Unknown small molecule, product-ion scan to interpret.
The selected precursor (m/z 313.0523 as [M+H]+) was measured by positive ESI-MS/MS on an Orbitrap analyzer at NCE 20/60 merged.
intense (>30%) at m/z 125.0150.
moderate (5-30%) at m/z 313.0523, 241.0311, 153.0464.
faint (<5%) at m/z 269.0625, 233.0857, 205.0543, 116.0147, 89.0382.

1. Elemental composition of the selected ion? C12H14ClN4O2S+
2. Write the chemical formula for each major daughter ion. 241.0311 C9H10ClN4S+, 233.0857 C11H13N4S+, 125.0150 C7H6Cl+
3. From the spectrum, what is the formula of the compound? C12H13ClN4O2S
4. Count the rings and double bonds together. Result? 8
5. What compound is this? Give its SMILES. CCOC(=O)Nc1nc(SCc2ccc(Cl)cc2)n[nH]1
